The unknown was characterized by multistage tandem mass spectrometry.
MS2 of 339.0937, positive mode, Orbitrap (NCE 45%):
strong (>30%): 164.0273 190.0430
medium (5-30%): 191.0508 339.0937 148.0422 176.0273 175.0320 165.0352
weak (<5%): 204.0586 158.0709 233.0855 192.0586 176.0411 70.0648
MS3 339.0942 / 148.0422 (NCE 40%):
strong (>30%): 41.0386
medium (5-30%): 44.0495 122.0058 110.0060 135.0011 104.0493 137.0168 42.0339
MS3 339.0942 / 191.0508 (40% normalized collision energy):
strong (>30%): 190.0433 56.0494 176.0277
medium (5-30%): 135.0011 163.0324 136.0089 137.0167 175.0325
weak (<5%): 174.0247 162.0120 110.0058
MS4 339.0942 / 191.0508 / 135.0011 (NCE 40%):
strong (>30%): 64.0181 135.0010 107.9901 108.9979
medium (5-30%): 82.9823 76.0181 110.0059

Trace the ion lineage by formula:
C14H19N4O2S2+, minus C9H9N3S gives C5H10NO2S+
C14H19N4O2S2+, minus C5H10NO2S gives C9H9N3S+, minus C3H6N gives C6H3N2S+
{"adduct": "[M+H]+", "formula": "C14H18N4O2S2", "smiles": "CN(CC1CN(c2ncnc3ccsc23)C1)S(=O)(=O)C1CC1", "name": "N-methyl-N-[(1-{thieno[3,2-d]pyrimidin-4-yl}azetidin-3-yl)methyl]cyclopropanesulfonamide"}
